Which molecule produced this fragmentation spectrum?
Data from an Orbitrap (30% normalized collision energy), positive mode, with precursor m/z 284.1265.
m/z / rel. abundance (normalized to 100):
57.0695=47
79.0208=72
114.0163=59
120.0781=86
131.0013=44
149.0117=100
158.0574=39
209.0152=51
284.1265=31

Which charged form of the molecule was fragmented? [M+Na]+. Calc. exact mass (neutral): 261.1365. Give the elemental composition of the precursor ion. C15H19NNaO3+. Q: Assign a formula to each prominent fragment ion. 158.0574 C8H9NNaO+; 120.0781 C6H11NNa+; 57.0695 C4H9+. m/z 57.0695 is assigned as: C4H9+. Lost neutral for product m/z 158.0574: C7H10O2. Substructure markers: 57.0695 = butyl cation. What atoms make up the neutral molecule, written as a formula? C15H19NO3. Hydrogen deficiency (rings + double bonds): 7. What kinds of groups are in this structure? carboxylic acid, amide, benzene ring. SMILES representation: Cc1ccccc1C(=O)NC1(C(=O)O)CCCCC1.
